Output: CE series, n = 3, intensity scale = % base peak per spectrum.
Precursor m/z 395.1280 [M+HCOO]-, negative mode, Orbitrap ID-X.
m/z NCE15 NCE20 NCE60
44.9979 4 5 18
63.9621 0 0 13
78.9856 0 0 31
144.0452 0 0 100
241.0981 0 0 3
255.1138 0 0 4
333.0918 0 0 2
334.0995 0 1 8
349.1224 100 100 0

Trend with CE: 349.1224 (C17H21N2O4S-) dominant early, 144.0452 (C9H6NO-) dominant late.
- Which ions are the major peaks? 349.1224 C17H21N2O4S-; 144.0452 C9H6NO-; 78.9856 CH3O2S-; 63.9621 O2S-
- Formula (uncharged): C17H22N2O4S
- Assigned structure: c1(CC(=O)N2CCC(CS(C)(=O)=O)C2)c[nH]c2ccc(OC)cc12
